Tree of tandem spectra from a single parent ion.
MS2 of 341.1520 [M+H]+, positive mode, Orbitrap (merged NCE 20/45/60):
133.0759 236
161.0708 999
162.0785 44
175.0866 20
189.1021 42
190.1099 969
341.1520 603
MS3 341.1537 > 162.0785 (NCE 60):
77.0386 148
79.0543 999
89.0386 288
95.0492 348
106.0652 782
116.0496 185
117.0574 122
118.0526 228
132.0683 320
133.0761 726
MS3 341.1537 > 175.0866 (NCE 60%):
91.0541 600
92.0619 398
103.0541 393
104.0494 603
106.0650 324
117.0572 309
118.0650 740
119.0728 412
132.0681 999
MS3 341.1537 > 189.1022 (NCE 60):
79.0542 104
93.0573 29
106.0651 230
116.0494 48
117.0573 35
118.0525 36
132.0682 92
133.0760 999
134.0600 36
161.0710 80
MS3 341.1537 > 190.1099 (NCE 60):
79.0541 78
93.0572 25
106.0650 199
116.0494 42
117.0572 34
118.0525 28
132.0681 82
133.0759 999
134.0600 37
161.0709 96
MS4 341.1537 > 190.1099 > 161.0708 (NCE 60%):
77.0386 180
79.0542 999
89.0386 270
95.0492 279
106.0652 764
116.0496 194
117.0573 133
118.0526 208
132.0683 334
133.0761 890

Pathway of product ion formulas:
C16H25N2O4S+ -(C7H15O3S)-> C9H10N2O+
C16H25N2O4S+ -(C6H14O3S)-> C10H11N2O+
C16H25N2O4S+ -(C5H12O3S)-> C11H13N2O+
C16H25N2O4S+ -(C5H11O3S)-> C11H14N2O+ -(C2H5)-> C9H9N2O+
Formula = C16H24N2O4S
Smiles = CCN1C(=O)CCc2cc(NS(=O)(=O)CCOC(C)C)ccc21
